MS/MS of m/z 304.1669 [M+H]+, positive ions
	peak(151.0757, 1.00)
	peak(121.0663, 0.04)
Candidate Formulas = C16H21N3O3 (+4.4 ppm), C11H22ClN7O (+7.2 ppm), C9H18FN9O2 (+9.5 ppm); 22 CHNOPSFCl formulas within 10 ppm
Formula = C16H21N3O3
Fragments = 151.0757 C9H11O2+, 121.0663 C8H9O+
Smiles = C1(c2nc(C)no2)CCN(Cc2ccc(OC)cc2OC)C1
Instrument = Bruker timsTOF Pro 2
Collision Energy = 20 eV
